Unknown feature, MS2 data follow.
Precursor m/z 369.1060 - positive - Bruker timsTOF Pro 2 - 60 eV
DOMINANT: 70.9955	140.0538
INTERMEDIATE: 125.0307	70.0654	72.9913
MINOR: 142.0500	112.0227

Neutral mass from [M+H]+: 369.1060 - 1.0073 = 368.0987 Da.
formula_candidates=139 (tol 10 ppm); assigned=C15H20N4O3S2; error=+2.8 ppm; rdbe=8
Observed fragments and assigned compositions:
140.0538 C7H10NS+, loss of C8H11N3O3S
125.0307 C6H7NS+, loss of C9H14N3O3S
The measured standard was 7-methanesulfonyl-3-[(2-propyl-1,3-thiazol-4-yl)methyl]-3H,4H,5H,6H,7H,8H-pyrido[3,4-d]pyrimidin-4-one (C15H20N4O3S2), SMILES c1(CCC)nc(Cn2cnc3c(c2=O)CCN(S(C)(=O)=O)C3)cs1.
